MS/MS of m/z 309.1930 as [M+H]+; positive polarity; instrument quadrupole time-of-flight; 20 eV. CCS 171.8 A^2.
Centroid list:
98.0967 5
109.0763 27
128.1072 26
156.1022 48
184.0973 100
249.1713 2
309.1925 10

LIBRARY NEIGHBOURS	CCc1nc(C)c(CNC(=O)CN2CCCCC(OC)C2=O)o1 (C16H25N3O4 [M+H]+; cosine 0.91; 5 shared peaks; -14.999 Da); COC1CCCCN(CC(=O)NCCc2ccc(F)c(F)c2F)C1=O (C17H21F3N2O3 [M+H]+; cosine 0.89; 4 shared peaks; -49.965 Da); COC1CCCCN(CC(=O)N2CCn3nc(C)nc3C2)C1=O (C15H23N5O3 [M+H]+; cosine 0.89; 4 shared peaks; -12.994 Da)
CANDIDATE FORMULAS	C15H24N4O3 (+2.9 ppm), C12H28N4O3S (-8.1 ppm), C15H27ClF2N2 (+8.6 ppm); 14 CHNOPSFCl formulas within 10 ppm
FORMULA	C15H24N4O3
SMILES	COC1CCCCN(CC(=O)NCc2cc(C)nn2C)C1=O
